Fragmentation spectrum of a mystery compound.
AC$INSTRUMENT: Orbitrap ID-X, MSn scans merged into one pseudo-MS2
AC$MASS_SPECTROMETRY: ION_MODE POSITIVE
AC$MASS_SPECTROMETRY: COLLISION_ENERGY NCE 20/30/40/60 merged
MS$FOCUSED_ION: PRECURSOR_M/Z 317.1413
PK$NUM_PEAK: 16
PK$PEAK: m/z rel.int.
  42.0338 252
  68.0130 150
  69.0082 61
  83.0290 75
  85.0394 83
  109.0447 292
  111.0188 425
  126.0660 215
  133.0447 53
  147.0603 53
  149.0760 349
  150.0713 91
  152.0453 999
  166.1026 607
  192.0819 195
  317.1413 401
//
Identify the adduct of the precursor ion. [M+H]+. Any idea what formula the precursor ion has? C16H18FN4O2+. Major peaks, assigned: 166.1026 C10H13FN+; 152.0453 C6H6N3O2+; 149.0760 C10H10F+; 109.0447 C7H6F+; 42.0338 C2H4N+. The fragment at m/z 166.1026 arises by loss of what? C6H5N3O2. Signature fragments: 109.0447 = fluorobenzyl. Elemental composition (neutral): C16H17FN4O2. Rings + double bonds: 10. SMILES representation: COc1cc(NC(=O)N2CCc3cccc(F)c3C2C)ncn1.
